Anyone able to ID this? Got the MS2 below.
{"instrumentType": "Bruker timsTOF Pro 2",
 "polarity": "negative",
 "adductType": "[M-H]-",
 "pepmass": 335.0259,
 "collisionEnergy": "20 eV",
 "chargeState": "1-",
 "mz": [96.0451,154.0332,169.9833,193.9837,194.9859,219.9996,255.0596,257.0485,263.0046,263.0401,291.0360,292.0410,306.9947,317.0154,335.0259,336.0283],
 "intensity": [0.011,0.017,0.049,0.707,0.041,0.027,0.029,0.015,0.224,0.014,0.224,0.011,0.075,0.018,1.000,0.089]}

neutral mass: 336.0335
precursor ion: C15H12ClN2O3S-
fragments: 306.9947 C13H8ClN2O3S-, 291.0360 C14H12ClN2OS-, 263.0046 C12H8ClN2OS-, 193.9837 C9H5ClNS-
neutral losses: C2H4 (ethylene) to 306.9947; CO2 (carbon dioxide) to 291.0360
formula: C15H13ClN2O3S
rdbe: 10
groups: carboxylic acid, amide, benzene ring, thiazole, aryl chloride
smiles: O=C(NC1(C(=O)O)CCC1)c1csc(-c2ccc(Cl)cc2)n1
name: 1-[2-(4-chlorophenyl)-1,3-thiazole-4-amido]cyclobutane-1-carboxylic acid
